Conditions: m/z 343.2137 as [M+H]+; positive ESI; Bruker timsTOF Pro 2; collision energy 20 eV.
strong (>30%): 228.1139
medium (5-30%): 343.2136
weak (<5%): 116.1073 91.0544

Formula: C19H26N4O2
Fragments: 228.1139 C13H14N3O+, 116.1073 C6H14NO+
Smiles: CC1CCN(C(=O)NCCc2nccn2Cc2ccccc2)C1CO
